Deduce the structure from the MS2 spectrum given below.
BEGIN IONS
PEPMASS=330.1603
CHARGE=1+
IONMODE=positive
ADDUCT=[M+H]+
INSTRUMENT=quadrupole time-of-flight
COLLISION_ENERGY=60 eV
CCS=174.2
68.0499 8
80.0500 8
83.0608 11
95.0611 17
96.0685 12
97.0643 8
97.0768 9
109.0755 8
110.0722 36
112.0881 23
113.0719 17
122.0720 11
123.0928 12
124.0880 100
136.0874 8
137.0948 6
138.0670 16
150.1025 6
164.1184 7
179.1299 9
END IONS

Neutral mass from [M+H]+: 330.1603 - 1.0073 = 329.1530 Da.
Against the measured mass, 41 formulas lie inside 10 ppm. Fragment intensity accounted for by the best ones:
C21H19N3O +0.6 ppm, 100%
C13H23N5O3S +2.6 ppm, 100%
C10H19N9O4 -9.0 ppm, 100%
Candidates C13H23N5O3S and C21H19N3O explain the spectrum equally; C13H23N5O3S is correct (+2.6 ppm, RDBE 5).
Key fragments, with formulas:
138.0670 C6H8N3O+, loss of C7H16N2O2S
124.0880 C6H10N3+, loss of C7H14N2O3S
113.0719 C5H9N2O+, loss of C8H15N3O2S
112.0881 C5H10N3+, loss of C8H14N2O3S
110.0722 C5H8N3+, loss of C8H16N2O3S
96.0685 C5H8N2+, loss of C8H16N3O3S
95.0611 C5H7N2+, loss of C8H17N3O3S
Assign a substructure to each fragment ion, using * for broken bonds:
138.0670 *C(=O)N(*)c1cc(C)nn1C
124.0880 *CN(*)c1cc(C)nn1C
113.0719 *NC1CCCN(*)C1=O
112.0881 *N(*)c1cc(C)nn1C
Compound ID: 1-(1,3-dimethyl-1H-pyrazol-5-yl)-3-{[ethyl(methyl)sulfamoyl]amino}piperidin-2-one; molecular formula C13H23N5O3S; SMILES CCN(C)S(=O)(=O)NC1CCCN(c2cc(C)nn2C)C1=O
